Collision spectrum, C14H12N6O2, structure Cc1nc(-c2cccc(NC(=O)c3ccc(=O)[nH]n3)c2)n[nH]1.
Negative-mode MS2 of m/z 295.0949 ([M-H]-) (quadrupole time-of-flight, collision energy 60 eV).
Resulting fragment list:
- Major, above 30% of base peak: 199.063 [C10H7N4O-]; 173.083 [C9H9N4-]; 156.056 [C9H6N3-]; 156.032; 115.029; 95.025 [C4H3N2O-]
- Moderate, 5-30%: 157.064; 130.053
